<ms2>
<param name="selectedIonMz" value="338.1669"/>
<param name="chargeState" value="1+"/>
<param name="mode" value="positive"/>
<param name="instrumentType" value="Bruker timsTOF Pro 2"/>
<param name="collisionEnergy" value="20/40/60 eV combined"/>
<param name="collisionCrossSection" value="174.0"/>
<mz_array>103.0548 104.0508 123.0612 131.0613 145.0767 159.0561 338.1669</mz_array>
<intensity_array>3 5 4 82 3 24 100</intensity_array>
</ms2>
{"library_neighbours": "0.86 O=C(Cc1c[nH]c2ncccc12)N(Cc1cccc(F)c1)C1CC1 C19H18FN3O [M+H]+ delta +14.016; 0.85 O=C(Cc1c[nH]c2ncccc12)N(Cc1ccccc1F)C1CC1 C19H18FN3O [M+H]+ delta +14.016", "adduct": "[M+H]+", "formula": "C20H20FN3O", "precursor_ion": "C20H21FN3O+", "groups": "amide; benzene ring; pyridine; aryl fluoride", "smiles": "O=C(Cc1c[nH]c2ncccc12)N(CCc1cccc(F)c1)C1CC1"}
